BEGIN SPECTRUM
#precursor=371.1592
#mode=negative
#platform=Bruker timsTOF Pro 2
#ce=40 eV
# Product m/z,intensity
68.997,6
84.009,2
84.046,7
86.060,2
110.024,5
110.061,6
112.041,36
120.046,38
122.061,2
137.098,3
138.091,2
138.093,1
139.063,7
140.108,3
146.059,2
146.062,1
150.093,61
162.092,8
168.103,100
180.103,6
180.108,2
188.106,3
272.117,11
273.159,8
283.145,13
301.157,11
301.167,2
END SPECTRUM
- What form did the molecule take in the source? [M-H]-
- Composition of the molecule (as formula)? C18H23F3N2O3
- MS2 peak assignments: 301.157 C17H21N2O3-, 283.145 C17H19N2O2-, 272.117 C15H16N2O3-, 168.103 C9H14NO2-, 162.092 C10H12NO-, 150.093 C9H12NO-, 120.046 C7H6NO-, 112.041 C5H6NO2-
- What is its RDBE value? 7
- Proposed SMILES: CCC(NC(=O)C1CCCN(C(=O)c2ccccc2)C1)C(O)C(F)(F)F
